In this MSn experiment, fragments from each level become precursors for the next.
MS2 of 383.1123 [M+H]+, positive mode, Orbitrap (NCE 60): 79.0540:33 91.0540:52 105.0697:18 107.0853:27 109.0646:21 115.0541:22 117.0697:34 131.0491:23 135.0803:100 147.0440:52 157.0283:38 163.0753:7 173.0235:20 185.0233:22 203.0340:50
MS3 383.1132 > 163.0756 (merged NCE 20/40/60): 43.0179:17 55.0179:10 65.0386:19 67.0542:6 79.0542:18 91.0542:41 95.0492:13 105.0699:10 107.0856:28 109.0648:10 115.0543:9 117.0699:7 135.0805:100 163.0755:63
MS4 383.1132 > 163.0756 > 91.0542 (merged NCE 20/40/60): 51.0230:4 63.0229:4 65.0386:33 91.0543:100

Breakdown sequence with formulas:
C21H19O7+ -(C11H8O5)-> C10H11O2+ -(C3H4O2)-> C7H7+
Provide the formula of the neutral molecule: C21H18O7. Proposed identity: 2',3'-Epoxyindicolactone. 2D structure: c1c2ccoc2c(OCC2OC2(C)CC2C=C(C)C(=O)O2)c2oc(=O)ccc12.
